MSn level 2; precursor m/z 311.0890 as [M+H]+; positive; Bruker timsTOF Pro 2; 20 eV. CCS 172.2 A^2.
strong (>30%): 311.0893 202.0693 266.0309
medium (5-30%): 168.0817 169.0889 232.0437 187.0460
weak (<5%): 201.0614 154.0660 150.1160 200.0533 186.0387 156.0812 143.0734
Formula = C14H18N2O2S2
Smiles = Cc1ccc(S(=O)(=O)Nc2cccc(CN(C)C)c2)s1
